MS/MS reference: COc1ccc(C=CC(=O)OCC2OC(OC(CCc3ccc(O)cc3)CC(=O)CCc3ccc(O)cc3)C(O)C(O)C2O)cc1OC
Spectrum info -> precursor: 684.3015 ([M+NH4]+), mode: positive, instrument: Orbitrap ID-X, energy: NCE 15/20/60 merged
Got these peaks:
strong (>30%): 191.071 [C11H11O3+] 353.123 [C17H21O8+]
medium (5-30%): 148.052 [C9H8O2+] 163.076 [C10H11O2+]
weak (<5%): 107.049 [C7H7O+] 132.057 [C9H8O+] 133.065 [C9H9O+] 160.052 [C10H8O2+] 176.047 [C10H8O3+] 297.149 [C19H21O3+] 315.159 [C19H23O4+] 335.113 [C17H19O7+]
